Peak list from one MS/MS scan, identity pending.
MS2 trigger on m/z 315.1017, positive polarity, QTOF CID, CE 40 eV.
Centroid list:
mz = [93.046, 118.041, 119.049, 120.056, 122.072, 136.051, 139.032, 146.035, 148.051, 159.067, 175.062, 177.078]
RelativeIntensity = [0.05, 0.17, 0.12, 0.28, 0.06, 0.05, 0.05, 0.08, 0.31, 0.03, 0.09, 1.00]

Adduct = [M+H]+
Formula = C16H15ClN4O
Smiles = CC(c1ccc(Cl)cc1)N(C)C(=O)c1ccc2nncn2c1
Name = N-[1-(4-chlorophenyl)ethyl]-N-methyl-[1,2,4]triazolo[4,3-a]pyridine-6-carboxamide
